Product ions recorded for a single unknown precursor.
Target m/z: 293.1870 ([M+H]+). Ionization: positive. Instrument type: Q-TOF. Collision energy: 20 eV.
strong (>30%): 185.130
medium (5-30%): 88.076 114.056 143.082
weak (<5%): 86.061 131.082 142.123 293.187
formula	C16H24N2O3
groups	urea; benzene ring
smiles	CCC(CNC(=O)N1CCCCO1)Oc1ccccc1C
